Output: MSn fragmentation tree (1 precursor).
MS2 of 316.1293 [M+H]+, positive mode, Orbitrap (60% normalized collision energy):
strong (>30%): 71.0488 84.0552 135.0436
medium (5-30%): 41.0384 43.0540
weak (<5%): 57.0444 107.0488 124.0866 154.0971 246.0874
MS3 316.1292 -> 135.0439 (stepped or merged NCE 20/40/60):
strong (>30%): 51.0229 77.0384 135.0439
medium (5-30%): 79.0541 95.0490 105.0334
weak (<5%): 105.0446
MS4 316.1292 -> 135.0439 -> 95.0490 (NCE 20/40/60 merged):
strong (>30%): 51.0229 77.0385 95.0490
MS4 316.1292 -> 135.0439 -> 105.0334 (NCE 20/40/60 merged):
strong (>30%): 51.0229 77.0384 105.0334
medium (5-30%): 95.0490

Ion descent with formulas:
C16H18N3O4+ -(C8H11N3O2)-> C8H7O2+ -(C2O)-> C6H7O+
C16H18N3O4+ -(C8H11N3O2)-> C8H7O2+ -(CH2O)-> C7H5O+
formula: C16H17N3O4
smiles: O=C(Cc1ccc2c(c1)OCO2)Nc1cnn(C2CCOC2)c1
